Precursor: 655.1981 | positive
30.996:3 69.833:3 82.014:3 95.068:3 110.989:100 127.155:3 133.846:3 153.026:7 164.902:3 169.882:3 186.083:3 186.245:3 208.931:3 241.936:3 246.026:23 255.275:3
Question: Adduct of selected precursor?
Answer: [2M+H]+
Question: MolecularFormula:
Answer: C15H21NO3S2
Question: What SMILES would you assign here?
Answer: O=C(c1ccsc1)N(C1CCCCC1)C1CCS(=O)(=O)C1
Question: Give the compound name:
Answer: N-cyclohexyl-N-(1,1-dioxo-1lambda6-thiolan-3-yl)thiophene-3-carboxamide
Question: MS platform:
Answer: Bruker timsTOF Pro 2
Question: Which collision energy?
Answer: 60 eV
Question: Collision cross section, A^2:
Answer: 245.4
